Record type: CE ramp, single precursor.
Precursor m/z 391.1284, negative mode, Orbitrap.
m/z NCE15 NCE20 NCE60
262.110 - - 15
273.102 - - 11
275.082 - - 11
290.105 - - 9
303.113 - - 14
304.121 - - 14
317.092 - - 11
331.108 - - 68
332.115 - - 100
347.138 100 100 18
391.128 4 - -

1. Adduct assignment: [M-H]-
2. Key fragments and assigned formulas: 332.115 C20H16N2O3-, 331.108 C20H15N2O3-, 317.092 C19H13N2O3-, 303.113 C19H15N2O2-, 275.082 C17H11N2O2-, 273.102 C18H13N2O-
3. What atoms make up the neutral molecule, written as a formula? C22H20N2O5
4. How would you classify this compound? Camptothecins
5. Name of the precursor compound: 7-Ethyl-10-hydroxycamptothecin
6. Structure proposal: C1OC(=O)C(O)(CC)c2cc3n(c(=O)c21)Cc1c-3nc2ccc(O)cc2c1CC
